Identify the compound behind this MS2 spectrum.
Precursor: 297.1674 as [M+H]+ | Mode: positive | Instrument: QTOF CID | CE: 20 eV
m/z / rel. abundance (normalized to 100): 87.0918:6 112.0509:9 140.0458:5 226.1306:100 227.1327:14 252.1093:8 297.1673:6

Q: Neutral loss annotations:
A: C2H7N (dimethylamine or ethylamine) to 252.1093
Q: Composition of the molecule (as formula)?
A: C12H20N6O3
Q: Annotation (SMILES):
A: CCNC(=O)N1CCN(C(=O)Cn2ncn(C)c2=O)CC1
